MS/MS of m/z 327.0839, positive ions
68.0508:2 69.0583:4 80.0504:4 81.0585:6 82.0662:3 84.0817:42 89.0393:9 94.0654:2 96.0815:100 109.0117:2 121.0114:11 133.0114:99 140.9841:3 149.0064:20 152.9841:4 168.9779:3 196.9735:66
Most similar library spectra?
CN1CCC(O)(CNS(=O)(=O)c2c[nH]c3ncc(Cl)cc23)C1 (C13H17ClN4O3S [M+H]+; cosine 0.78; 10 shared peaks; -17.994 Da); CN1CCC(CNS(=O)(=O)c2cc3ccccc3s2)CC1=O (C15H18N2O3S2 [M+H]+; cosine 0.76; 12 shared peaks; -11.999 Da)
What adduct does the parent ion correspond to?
[M+H]+
Formulas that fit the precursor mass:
C10H15FN2O9 (+1.4 ppm), C14H18N2O3S2 (+2.3 ppm), C7H7F5N10 (-2.8 ppm), C13H23ClO3S2 (-3.3 ppm); 82 CHNOPSFCl formulas within 10 ppm
From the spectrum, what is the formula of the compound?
C14H18N2O3S2
Exercise: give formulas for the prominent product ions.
196.9735 C8H5O2S2+, 152.9841 C7H5S2+, 133.0114 C8H5S+, 96.0815 C6H10N+, 84.0817 C5H10N+, 81.0585 C5H7N+, 80.0504 C5H6N+, 69.0583 C4H7N+
Putative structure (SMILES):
CN1CCC(O)(CNS(=O)(=O)c2cc3ccccc3s2)C1
Which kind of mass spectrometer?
Bruker timsTOF Pro 2
Energy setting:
40 eV
CCS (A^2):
178.1
